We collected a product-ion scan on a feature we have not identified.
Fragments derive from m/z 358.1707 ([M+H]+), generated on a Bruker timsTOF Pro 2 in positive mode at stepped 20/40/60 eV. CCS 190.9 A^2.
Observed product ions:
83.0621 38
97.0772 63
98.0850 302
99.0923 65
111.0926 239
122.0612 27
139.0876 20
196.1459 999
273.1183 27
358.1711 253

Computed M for [M+H]+: 358.1707 - 1.0073 = 357.1634
53 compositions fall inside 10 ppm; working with C18H23N5OS (+3.1 ppm; RDBE 10).
Fragment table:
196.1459 C10H18N3O+, loss of C8H6N2S
111.0926 C6H11N2+, loss of C12H13N3OS
99.0923 C5H11N2+, loss of C13H13N3OS
98.0850 C5H10N2+, loss of C13H14N3OS
97.0772 C5H9N2+, loss of C13H15N3OS
83.0621 C4H7N2+, loss of C14H17N3OS
Substructure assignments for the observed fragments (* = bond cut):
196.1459 *CN1CCN(CC(=O)NC2CC2)CC1
111.0926 *CN1CCN(C*)CC1
83.0621 *N1CCN(*)CC1
Our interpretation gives N-cyclopropyl-2-{4-[(5-phenyl-1,3,4-thiadiazol-2-yl)methyl]piperazin-1-yl}acetamide (C18H23N5OS): O=C(CN1CCN(Cc2nnc(-c3ccccc3)s2)CC1)NC1CC1
